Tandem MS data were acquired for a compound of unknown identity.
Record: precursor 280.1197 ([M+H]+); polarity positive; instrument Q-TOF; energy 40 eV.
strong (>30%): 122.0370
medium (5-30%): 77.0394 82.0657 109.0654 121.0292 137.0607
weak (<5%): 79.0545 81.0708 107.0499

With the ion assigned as [M+H]+, the free molecule has mass 280.1197 - 1.0073 = 279.1124.
The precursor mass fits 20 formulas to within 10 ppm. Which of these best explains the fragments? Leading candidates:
C12H14FN5O2 -2.6 ppm, 100%
C13H18N3O2P -4.4 ppm, 100%
C14H17NO5 +6.3 ppm, 100%
Coverage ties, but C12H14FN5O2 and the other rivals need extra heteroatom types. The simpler C14H17NO5 is right (+6.3 ppm; RDBE 7).
What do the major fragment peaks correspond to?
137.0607 C8H9O2+, loss of C6H9NO3
122.0370 C7H6O2+, loss of C7H12NO3
121.0292 C7H5O2+, loss of C7H13NO3
109.0654 C7H9O+, loss of C7H9NO4
107.0499 C7H7O+, loss of C7H11NO4
82.0657 C5H8N+, loss of C9H10O5
77.0394 C6H5+, loss of C8H13NO5; phenyl
These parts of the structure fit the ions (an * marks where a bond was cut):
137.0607 *COc1ccccc1OC
122.0370 *Oc1ccccc1OC
121.0292 *Oc1ccccc1OC
109.0654 *c1ccccc1OC
Top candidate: 1-[2-(2-methoxyphenoxy)acetamido]cyclobutane-1-carboxylic acid, C14H17NO5, SMILES COc1ccccc1OCC(=O)NC1(C(=O)O)CCC1
